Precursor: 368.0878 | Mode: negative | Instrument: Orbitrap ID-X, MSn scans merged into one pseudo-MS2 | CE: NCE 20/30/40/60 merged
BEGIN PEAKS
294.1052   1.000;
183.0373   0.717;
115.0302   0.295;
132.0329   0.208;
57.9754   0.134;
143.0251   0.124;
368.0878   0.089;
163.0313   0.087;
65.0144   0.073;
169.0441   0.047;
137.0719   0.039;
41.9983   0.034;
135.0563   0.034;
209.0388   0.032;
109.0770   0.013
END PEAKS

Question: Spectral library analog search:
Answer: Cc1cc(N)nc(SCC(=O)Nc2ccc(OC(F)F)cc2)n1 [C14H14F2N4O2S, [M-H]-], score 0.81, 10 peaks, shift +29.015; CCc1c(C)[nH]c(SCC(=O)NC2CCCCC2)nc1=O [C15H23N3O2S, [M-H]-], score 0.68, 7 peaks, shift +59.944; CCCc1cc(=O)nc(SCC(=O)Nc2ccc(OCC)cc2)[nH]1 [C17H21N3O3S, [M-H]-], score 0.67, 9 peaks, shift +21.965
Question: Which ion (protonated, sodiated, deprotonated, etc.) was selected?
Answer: [M-H]-
Question: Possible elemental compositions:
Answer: C16H17F2N3O3S (-2.1 ppm), C8H19ClF3N7O2S (-2.9 ppm), C11H21ClN5O5P (-4.9 ppm); 62 CHNOPSFCl formulas within 5 ppm
Question: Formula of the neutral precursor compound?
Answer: C16H17F2N3O3S
Question: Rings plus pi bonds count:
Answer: 9
Question: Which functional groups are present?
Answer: amide; thioether; benzene ring; pyrimidine
Question: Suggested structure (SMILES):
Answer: CCCc1cc(=O)[nH]c(SCC(=O)Nc2ccc(OC(F)F)cc2)n1
Question: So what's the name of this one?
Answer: MMP-9-IN-1
